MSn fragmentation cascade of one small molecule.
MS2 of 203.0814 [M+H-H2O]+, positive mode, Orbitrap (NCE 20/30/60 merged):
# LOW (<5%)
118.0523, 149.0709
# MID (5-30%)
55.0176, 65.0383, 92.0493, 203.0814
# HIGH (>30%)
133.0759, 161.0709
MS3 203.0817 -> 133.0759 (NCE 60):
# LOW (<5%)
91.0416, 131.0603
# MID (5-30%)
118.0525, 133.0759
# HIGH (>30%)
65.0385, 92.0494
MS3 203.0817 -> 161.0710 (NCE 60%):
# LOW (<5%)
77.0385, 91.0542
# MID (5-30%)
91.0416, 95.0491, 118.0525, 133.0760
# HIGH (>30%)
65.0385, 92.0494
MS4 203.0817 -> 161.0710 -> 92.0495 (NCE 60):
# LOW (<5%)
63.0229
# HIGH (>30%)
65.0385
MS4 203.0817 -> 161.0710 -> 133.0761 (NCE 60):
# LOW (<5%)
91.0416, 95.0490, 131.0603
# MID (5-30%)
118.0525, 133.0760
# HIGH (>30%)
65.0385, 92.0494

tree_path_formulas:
C11H11N2O2+ -(C3H2O2)-> C8H9N2+
C11H11N2O2+ -(C2H2O)-> C9H9N2O+ -(CO)-> C8H9N2+
- State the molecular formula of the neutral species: C11H12N2O3
- Molecular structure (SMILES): Cn1c(=O)n(CCC(=O)O)c2ccccc21
